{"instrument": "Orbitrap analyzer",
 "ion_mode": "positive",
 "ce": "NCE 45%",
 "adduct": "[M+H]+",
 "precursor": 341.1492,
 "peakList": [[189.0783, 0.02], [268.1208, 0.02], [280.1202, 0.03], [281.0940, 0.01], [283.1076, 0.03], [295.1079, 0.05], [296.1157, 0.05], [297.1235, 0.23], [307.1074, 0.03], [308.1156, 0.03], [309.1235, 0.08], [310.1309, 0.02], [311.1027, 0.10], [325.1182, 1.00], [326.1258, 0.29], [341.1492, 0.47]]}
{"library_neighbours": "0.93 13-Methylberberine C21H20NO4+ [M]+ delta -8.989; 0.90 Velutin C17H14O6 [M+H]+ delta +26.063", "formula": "C19H20N2O4", "fragments": "326.1258 C18H18N2O4+; 325.1182 C18H17N2O4+; 311.1027 C17H15N2O4+; 309.1235 C18H17N2O3+; 297.1235 C17H17N2O3+", "groups": "methoxy; aniline nitrogen; benzene ring; pyridine", "smiles": "COc1cc(N)c(-c2ccc3cc(OC)c(OC)cc3n2)cc1OC", "name": "2-(6,7-dimethoxy-2-quinolinyl)-4,5-dimethoxyphenylamine"}
